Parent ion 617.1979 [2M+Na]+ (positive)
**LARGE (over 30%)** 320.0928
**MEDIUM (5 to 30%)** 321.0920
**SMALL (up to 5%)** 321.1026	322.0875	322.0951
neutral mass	297.1035
formula	C14H19NO4S
precursor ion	C28H38N2NaO8S2+
rdbe	6
instrument	Bruker timsTOF Pro 2
collision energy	20 eV
ccs	239.4
